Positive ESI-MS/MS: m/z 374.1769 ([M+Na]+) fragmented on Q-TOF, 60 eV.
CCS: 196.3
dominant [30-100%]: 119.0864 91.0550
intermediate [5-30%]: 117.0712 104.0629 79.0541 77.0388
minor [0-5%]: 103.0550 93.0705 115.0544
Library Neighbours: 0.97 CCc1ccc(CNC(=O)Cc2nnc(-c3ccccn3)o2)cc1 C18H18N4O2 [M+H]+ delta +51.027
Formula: C19H29NO3S
Fragments: 119.0864 C9H11+; 117.0712 C9H9+; 104.0629 C8H8+; 103.0550 C8H7+; 93.0705 C7H9+; 91.0550 C7H7+; 79.0541 C6H7+; 77.0388 C6H5+
Diagnostic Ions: 91.0550 = benzyl/tropylium, 77.0388 = phenyl
Smiles: Cc1ccc(C)c(CS(=O)(=O)C(C)C(=O)NC2CCC(C)CC2)c1
